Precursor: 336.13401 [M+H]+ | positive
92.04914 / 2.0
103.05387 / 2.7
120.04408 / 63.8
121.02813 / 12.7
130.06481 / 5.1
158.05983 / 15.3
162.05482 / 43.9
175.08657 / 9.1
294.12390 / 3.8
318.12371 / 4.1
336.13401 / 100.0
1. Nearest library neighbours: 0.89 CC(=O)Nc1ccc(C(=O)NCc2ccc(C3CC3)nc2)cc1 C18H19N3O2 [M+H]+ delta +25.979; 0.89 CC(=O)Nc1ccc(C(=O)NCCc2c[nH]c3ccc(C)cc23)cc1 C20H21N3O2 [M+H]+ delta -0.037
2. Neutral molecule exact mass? 335.1270
3. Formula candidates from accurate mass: C19H17N3O3 (-0.8 ppm), C10H19FN7O3P (-1.1 ppm), C11H19ClFN7O2 (-1.6 ppm); 26 CHNOPSFCl formulas within 5 ppm
4. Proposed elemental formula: C19H17N3O3
5. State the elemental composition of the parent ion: C19H18N3O3+
6. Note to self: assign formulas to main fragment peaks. 162.05482 C9H8NO2+; 158.05983 C10H8NO+; 120.04408 C7H6NO+
7. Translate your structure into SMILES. CC(=O)Nc1ccc(C(=O)NCc2cncc(-c3ccco3)c2)cc1
8. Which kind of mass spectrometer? Orbitrap ID-X
9. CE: stepped or merged NCE 20/45/60
